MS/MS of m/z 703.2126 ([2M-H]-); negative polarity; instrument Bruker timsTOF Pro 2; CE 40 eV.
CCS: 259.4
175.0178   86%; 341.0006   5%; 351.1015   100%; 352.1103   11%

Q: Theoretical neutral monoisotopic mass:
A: 352.1093
Q: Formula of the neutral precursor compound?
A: C16H20N2O5S
Q: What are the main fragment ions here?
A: 175.0178 C5H7N2O3S-
Q: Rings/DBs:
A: 8
Q: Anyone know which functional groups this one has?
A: carboxylic acid; sulfonamide; benzene ring
Q: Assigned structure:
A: Cc1ccc(CC(CNS(=O)(=O)c2c(C)noc2C)C(=O)O)cc1
